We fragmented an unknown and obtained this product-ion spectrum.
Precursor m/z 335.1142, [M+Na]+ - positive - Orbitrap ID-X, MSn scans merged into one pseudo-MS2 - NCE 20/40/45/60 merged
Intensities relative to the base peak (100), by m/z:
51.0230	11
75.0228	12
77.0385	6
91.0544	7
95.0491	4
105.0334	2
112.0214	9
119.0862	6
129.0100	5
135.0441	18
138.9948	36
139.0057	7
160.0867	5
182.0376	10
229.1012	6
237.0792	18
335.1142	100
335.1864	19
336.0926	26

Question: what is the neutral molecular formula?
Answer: C13H20N4O3S
Question: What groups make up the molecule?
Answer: amide, tertiary amine, thioether, morpholine
Question: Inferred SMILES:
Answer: Cc1nnc(CN2CCOC(C(=O)N3CCSCC3)C2)o1
